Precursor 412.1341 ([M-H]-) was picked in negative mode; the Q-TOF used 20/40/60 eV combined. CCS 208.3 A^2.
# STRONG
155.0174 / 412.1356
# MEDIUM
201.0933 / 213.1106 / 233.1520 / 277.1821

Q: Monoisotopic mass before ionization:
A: 413.1409
Q: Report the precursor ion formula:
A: C21H22N3O4S-
Q: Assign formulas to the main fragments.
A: 155.0174 C7H7O2S-
Q: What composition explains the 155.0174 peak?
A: C7H7O2S-
Q: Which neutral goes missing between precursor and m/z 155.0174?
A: C14H15N3O2
Q: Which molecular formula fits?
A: C21H23N3O4S
Q: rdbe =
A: 12
Q: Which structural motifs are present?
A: ester, aniline nitrogen, benzene ring, pyrazole
Q: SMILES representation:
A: Cc1ccc(S(=O)(=O)n2nc(OC(=O)c3ccc(C(C)(C)C)cc3)cc2N)cc1
